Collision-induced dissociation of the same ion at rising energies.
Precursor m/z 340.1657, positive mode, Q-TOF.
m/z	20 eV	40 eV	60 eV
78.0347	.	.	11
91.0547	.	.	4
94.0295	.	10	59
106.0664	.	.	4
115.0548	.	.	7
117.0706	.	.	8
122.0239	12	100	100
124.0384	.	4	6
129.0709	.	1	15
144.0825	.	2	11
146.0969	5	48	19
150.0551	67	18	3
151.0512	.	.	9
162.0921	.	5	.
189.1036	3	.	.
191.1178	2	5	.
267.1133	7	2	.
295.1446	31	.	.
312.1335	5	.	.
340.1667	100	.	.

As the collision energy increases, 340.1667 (C19H22N3O3+) gives way to 122.0239 (C6H4NO2+) as the dominant ion.
{"adduct": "[M+H]+", "formula": "C19H21N3O3", "smiles": "CCOc1ccc(C(=O)N2CCC(C(N)=O)(c3ccccc3)C2)cn1"}
